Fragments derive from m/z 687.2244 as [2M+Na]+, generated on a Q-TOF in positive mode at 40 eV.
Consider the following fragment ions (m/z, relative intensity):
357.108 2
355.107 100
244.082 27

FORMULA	C17H17FN2O4
